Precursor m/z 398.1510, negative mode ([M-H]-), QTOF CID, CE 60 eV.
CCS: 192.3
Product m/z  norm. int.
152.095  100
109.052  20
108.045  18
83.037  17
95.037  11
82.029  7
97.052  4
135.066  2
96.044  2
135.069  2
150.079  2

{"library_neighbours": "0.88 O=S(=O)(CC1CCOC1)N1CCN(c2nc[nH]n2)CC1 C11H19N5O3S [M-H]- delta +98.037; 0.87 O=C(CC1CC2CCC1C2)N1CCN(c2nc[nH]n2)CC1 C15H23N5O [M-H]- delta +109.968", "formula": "C19H22ClN7O", "rdbe": "12", "smiles": "N1(C(=O)Cc2c(C)nn(-c3ccc(Cl)cc3)c2C)CCN(c2nc[nH]n2)CC1"}
